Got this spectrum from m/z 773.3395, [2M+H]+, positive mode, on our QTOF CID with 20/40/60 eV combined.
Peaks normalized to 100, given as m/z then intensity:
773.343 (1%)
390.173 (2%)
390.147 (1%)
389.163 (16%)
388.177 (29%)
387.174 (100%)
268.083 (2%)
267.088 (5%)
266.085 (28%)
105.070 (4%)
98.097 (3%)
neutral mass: 386.1664
fragments: 266.085 C13H16NO3S+; 105.070 C8H9+; 98.097 C6H12N+
formula: C21H26N2O3S
rdbe: 10
groups: amide; sulfonamide; benzene ring
smiles: O=C(NCCc1ccccc1)c1cccc(S(=O)(=O)N2CCCCCC2)c1
name: 3-(azepane-1-sulfonyl)-N-(2-phenylethyl)benzamide
